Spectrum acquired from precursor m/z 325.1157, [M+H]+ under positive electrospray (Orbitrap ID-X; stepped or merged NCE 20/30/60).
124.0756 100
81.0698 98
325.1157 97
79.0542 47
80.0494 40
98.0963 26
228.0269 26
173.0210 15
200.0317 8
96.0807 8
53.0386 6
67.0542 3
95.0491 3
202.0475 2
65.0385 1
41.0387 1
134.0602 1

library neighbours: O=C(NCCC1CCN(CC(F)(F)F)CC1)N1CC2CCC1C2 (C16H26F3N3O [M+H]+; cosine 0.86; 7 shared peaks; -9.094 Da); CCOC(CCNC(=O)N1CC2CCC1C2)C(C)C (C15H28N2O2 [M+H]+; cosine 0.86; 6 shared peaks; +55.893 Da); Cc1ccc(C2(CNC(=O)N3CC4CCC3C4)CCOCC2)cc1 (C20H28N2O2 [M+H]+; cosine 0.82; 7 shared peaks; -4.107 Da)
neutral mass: 324.1086
formula: C16H15F3N2O2
fragments: 228.0269 C10H5F3NO2+; 200.0317 C9H5F3NO+; 124.0756 C7H10NO+; 98.0963 C6H12N+; 96.0807 C6H10N+; 81.0698 C6H9+; 80.0494 C5H6N+; 79.0542 C6H7+
groups: amide, benzene ring, indole, piperidine, pyrrolidine, trifluoromethyl
smiles: C1C2CCC1N(C(=O)c1cc3ccc(OC(F)(F)F)cc3[nH]1)C2
